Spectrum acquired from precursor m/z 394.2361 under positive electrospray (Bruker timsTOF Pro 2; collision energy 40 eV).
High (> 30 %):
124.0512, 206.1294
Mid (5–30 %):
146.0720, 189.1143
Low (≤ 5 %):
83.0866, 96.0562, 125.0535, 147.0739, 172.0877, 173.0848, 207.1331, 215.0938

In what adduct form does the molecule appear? [M+H]+
Formula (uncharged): C21H27N7O
Loss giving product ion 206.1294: C10H12N4
Total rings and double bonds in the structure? 12
Structure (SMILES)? Cc1cc(NC(=O)N2CCN(c3ccc(C#N)cn3)CC2)nn1C1CCCCC1
